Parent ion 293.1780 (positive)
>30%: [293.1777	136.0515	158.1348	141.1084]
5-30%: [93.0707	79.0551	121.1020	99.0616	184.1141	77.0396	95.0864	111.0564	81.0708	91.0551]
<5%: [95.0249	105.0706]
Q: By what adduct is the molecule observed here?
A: [M+H]+
Q: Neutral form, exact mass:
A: 292.1699
Q: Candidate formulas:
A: C15H21FN4O (+2.7 ppm), C14H26ClFN2O (-3.6 ppm), C14H25FO5 (+7.3 ppm); 15 CHNOPSFCl formulas within 10 ppm
Q: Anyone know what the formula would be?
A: C15H21FN4O
Q: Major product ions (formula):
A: 158.1348 C9H17FN+, 141.1084 C9H14F+, 136.0515 C6H6N3O+
Q: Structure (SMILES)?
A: Cc1nccc(NC(=O)N2C3CCC2CC(CCF)C3)n1
Q: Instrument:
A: Bruker timsTOF Pro 2
Q: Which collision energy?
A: 20/40/60 eV combined
Q: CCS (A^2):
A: 174.4
